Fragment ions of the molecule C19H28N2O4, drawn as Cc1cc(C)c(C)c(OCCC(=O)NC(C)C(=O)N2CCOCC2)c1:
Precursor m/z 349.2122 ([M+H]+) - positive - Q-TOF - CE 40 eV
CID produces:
- ABUNDANT: 88.0757 [C4H10NO+],149.0966 [C10H13O+],191.1074 [C12H15O2+]
- LESS ABUNDANT: 114.0915 [C6H12NO+],119.0855 [C9H11+],137.0964 [C9H13O+]
- LOW ABUNDANCE: 70.0651 [C4H8N+],121.1018 [C9H13+]
